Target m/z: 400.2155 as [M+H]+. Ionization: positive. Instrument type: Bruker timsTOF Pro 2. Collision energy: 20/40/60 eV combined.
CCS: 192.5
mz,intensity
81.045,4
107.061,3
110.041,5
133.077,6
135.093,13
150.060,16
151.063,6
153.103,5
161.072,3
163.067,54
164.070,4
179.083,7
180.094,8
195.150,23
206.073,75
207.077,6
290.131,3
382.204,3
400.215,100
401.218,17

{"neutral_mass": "399.2071", "formula": "C21H26FN5O2", "rdbe": "11", "groups": "amide, benzene ring, imidazole, pyrazole, aryl fluoride", "smiles": "CC(C)n1nccc1C1OCCCC1C(=O)NCCc1nc2cc(F)ccc2[nH]1"}
